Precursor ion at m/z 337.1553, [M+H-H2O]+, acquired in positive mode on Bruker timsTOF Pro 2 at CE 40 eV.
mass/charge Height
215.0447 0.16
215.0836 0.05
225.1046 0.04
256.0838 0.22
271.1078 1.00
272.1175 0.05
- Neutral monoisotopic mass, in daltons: 354.1580
- The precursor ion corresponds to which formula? C20H21N2O3+
- Label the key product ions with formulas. 271.1078 C15H15N2O3+; 256.0838 C14H12N2O3+; 215.0447 C11H7N2O3+
- Interpret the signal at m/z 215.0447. C11H7N2O3+
- Product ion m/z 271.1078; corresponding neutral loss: C5H6
- State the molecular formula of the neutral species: C20H22N2O4
- Unsaturation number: 11
- List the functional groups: carboxylic acid; amide; benzene ring
- Structure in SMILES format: CC(C)(C)c1nc2cc(NC(=O)C3C4C=CC(C4)C3C(=O)O)ccc2o1
